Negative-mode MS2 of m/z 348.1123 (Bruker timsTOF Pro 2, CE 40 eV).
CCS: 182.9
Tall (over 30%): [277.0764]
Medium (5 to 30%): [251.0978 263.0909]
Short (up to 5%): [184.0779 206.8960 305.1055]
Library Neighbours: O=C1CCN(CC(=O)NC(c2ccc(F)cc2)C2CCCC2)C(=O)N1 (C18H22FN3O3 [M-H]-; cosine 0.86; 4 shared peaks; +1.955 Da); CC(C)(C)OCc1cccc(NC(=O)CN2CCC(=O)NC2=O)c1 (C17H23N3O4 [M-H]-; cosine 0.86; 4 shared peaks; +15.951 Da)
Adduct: [M-H]-
Candidate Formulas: C17H20ClN3O3 (+0.7 ppm), C14H21ClFN3O4 (-2.5 ppm), C13H21F2N5S2 (-3.1 ppm), C15H19ClF3N3O (+7.7 ppm); 80 CHNOPSFCl formulas within 10 ppm
Formula: C17H20ClN3O3
Smiles: O=C1CCN(CC(=O)NC2(c3ccc(Cl)cc3)CCCC2)C(=O)N1
Name: N-[1-(4-chlorophenyl)cyclopentyl]-2-(2,4-dioxo-1,3-diazinan-1-yl)acetamide
